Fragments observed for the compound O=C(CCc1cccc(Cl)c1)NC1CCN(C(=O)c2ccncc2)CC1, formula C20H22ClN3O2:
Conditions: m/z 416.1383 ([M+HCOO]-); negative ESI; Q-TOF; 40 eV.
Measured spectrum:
x <- c(121.0408, 165.0099, 181.0400, 181.0431, 182.0368, 208.0538, 236.0831, 236.0876, 370.1333, 371.1323)
abundance <- c(0.16, 0.10, 0.04, 0.04, 0.45, 0.05, 0.06, 0.06, 1.00, 0.14)
ion <- c("C6H5N2O-", NA, NA, "C10H10ClO-", NA, "C11H11ClNO-", NA, NA, "C20H21ClN3O2-", NA)
